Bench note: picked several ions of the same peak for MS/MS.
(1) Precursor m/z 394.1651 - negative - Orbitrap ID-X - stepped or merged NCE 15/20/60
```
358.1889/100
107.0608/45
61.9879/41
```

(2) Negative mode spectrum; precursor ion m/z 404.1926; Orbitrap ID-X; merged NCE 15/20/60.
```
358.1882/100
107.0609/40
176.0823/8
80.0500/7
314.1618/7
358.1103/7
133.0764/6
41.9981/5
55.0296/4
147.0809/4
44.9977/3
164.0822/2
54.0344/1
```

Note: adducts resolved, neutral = 359.1957 from 394.1651 as [M+Cl]-; 359.1944 from 404.1926 as [M+HCOO]-.
Formula: C18H25N5O3
Fragments: from the [M+Cl]- precursor, 358.1889 C18H24N5O3-, 107.0608 C6H7N2-
Smiles: Cc1noc(C2(C)CCN(C(=O)c3n[nH]c4c3CC(C)OC4C)CC2)n1
